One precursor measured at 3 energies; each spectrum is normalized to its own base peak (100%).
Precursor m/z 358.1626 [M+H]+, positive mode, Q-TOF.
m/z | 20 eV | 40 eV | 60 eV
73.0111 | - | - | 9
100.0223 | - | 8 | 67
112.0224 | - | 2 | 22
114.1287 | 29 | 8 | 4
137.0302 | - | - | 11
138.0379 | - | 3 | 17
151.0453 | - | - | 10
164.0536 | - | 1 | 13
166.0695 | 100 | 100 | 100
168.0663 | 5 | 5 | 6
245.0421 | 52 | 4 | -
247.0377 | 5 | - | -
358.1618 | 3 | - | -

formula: C16H27N3O2S2
smiles: Cc1csc(C2(NS(=O)(=O)N(C)C3CCCCC3)CCCC2)n1
